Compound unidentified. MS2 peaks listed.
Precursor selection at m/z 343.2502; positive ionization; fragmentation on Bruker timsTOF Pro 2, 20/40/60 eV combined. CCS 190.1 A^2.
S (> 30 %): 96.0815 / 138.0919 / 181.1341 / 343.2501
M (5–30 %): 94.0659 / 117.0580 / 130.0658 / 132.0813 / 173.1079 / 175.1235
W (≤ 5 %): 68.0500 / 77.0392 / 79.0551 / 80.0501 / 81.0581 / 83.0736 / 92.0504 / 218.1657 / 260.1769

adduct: [M+H]+
formula: C20H30N4O
smiles: c1(C(C)(C)C)cnc(CN(C)CC2CCN(C)C2c2cccnc2)o1
